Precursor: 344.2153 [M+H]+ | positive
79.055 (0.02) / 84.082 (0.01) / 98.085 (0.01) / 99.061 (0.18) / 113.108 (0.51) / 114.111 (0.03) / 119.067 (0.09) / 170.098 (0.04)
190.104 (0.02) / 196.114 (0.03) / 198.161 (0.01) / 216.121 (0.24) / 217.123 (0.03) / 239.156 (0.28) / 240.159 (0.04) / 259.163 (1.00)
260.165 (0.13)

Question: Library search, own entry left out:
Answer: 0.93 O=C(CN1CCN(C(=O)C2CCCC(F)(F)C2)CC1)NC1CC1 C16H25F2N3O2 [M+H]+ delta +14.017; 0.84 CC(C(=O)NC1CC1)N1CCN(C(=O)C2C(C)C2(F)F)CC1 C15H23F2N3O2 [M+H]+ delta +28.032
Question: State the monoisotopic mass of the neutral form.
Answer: 343.2071
Question: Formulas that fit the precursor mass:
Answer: C20H29N3S (-0.6 ppm), C17H27F2N3O2 (+2.6 ppm), C12H28ClF2N7 (+5.1 ppm), C16H29N3O5 (-7.9 ppm), C15H26F5N3 (+9.7 ppm); 25 CHNOPSFCl formulas within 10 ppm
Question: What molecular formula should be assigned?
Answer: C17H27F2N3O2
Question: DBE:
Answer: 5
Question: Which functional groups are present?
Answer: amide; tertiary amine; piperazine
Question: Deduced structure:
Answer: CC(C(=O)NC1CC1)N1CCN(C(=O)C2CCC(F)(F)CC2)CC1
Question: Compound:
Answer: N-cyclopropyl-2-[4-(4,4-difluorocyclohexanecarbonyl)piperazin-1-yl]propanamide
Question: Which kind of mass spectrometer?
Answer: Bruker timsTOF Pro 2
Question: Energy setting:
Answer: 40 eV
Question: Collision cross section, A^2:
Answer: 191.6
